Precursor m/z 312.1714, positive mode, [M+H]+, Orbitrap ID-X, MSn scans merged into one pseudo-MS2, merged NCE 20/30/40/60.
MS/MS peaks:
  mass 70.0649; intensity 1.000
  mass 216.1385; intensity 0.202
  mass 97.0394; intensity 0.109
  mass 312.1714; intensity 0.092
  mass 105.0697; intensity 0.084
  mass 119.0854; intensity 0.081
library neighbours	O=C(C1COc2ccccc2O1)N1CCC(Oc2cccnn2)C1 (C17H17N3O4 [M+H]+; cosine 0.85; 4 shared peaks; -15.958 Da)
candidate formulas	C13H24F3N3S (-0.6 ppm), C9H23FN7O2P (+2.0 ppm), C18H21N3O2 (+2.4 ppm); 14 CHNOPSFCl formulas within 5 ppm
formula	C18H21N3O2
fragments	216.1385 C14H18NO+; 97.0394 C4H5N2O+; 70.0649 C4H8N+
smiles	Cc1cccc(CCC(=O)N2CCC(Oc3ncccn3)C2)c1
